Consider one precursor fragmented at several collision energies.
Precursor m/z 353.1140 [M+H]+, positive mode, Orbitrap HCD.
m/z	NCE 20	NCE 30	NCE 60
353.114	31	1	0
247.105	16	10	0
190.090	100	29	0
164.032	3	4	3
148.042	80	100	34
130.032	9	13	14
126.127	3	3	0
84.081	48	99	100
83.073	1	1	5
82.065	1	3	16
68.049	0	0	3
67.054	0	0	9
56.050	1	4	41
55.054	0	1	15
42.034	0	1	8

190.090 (C8H16NO2S+) rules the low-energy spectrum, and 84.081 (C5H10N+) rules the high-energy one.
{"formula": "C14H19F3N2O3S", "smiles": "CC(C)S(=O)(=O)N1CCC(COc2cccc(C(F)(F)F)n2)C1"}
